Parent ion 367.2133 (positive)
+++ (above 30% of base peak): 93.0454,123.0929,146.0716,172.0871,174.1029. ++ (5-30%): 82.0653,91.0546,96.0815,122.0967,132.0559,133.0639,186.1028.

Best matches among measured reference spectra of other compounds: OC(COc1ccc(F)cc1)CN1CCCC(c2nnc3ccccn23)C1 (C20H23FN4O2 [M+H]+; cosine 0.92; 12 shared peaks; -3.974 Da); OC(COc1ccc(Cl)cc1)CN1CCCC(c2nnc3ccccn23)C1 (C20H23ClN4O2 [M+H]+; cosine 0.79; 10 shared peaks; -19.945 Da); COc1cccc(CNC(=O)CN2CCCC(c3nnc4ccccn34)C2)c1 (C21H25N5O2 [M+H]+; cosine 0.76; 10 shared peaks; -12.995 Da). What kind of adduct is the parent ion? [M+H]+. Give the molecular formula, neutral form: C21H26N4O2. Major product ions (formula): 174.1029 C10H12N3+; 172.0871 C10H10N3+; 146.0716 C8H8N3+; 133.0639 C9H9O+; 96.0815 C6H10N+. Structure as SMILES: Cc1ccccc1OCC(O)CN1CCCC(c2nnc3ccccn23)C1. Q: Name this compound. 1-(2-methylphenoxy)-3-(3-{[1,2,4]triazolo[4,3-a]pyridin-3-yl}piperidin-1-yl)propan-2-ol. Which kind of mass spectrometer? Bruker timsTOF Pro 2. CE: 60 eV. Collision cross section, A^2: 190.6.
